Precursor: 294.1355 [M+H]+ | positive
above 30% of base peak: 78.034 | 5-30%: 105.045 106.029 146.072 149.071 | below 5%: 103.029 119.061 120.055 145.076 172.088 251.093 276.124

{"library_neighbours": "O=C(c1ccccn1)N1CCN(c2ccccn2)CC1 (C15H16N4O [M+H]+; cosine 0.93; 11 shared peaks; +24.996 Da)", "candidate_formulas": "C16H15N5O (+1.9 ppm), C7H18F3N5O4 (-9.8 ppm), C13H25ClNO2P (-10.0 ppm); 23 CHNOPSFCl formulas within 10 ppm", "formula": "C16H15N5O", "smiles": "N#Cc1ccnc(N2CCN(C(=O)c3ccccn3)CC2)c1", "instrument": "Bruker timsTOF Pro 2", "collision_energy": "40 eV", "ccs": "164.8"}
